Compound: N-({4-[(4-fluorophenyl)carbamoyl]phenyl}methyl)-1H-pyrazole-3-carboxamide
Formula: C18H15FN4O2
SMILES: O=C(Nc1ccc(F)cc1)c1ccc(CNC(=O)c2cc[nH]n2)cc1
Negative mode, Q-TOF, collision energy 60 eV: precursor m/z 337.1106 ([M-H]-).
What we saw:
STRONG (over 30%): 136.0211
MEDIUM (5 to 30%): 67.0302, 116.0136, 143.0606, 214.0682, 244.1005, 269.0730
WEAK (up to 5%): 77.0405, 91.0205, 214.0724, 215.0722, 243.0902, 243.0933
